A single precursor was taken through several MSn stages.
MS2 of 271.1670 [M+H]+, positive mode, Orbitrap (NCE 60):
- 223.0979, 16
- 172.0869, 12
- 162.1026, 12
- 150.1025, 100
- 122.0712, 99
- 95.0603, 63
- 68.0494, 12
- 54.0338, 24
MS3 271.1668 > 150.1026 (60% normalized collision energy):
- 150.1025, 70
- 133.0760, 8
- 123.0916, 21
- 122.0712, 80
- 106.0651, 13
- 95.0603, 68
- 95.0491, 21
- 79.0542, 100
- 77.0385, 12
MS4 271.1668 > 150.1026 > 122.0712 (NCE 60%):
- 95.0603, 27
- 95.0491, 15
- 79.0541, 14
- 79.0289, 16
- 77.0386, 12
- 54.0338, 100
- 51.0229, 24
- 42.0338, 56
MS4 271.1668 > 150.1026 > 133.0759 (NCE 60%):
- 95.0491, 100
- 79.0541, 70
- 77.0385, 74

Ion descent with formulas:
C14H19N6+ -(C6H7N3)-> C8H12N3+ -(C2H4)-> C6H8N3+
C14H19N6+ -(C6H7N3)-> C8H12N3+ -(H3N)-> C8H9N2+
Question: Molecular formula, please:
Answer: C14H18N6
Question: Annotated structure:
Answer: Cn1nc(N)c2c1CN(c1ncnc3c1CCCC3)C2
Question: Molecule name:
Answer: 1-methyl-5-(5,6,7,8-tetrahydroquinazolin-4-yl)-1H,4H,5H,6H-pyrrolo[3,4-c]pyrazol-3-amine
